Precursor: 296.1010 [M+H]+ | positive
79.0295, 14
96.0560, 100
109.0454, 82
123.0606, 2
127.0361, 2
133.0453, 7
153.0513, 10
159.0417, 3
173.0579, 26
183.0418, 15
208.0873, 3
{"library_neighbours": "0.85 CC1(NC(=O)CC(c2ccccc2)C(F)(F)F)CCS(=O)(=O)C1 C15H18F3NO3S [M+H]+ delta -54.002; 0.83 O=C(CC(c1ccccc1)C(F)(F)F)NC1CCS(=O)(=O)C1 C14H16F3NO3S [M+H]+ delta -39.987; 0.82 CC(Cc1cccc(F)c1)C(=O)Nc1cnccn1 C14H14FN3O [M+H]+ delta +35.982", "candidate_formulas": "C9H10FN9O2 (-1.4 ppm), C14H12F3N3O (+1.6 ppm), C9H18F4NO3P (-7.9 ppm); 38 CHNOPSFCl formulas within 10 ppm", "formula": "C14H12F3N3O", "fragments": "183.0418 C10H6F3+; 173.0579 C9H8F3+; 153.0513 C9H7F2+; 96.0560 C4H6N3+; 79.0295 C4H3N2+", "smiles": "O=C(CC(c1ccccc1)C(F)(F)F)Nc1cnccn1", "instrument": "Bruker timsTOF Pro 2", "collision_energy": "40 eV", "ccs": "158.5"}
